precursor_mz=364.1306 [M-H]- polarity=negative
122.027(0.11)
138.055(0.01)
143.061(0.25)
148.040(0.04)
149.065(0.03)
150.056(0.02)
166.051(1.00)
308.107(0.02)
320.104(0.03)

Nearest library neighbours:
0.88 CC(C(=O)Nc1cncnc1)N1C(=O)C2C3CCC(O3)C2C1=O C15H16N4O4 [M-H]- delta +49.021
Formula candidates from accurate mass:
C20H19N3O4 (+0.9 ppm), C18H24NO5P (-3.7 ppm), C19H24ClNO4 (-4.1 ppm), C9H20F4N7O2P (+7.3 ppm); 88 CHNOPSFCl formulas within 10 ppm
What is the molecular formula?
C20H19N3O4
Determine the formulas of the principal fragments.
320.104 C18H14N3O3-; 166.051 C8H8NO3-; 148.040 C8H6NO2-; 143.061 C9H7N2-
Name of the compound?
2-{3,5-dioxo-10-oxa-4-azatricyclo[5.2.1.0,2,6]decan-4-yl}-N-(quinolin-2-yl)propanamide
Can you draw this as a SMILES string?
C12C(=O)N(C(C)C(=O)Nc3ccc4ccccc4n3)C(=O)C1C1CCC2O1
Instrument:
Bruker timsTOF Pro 2
Which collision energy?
40 eV
CCS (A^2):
188.3
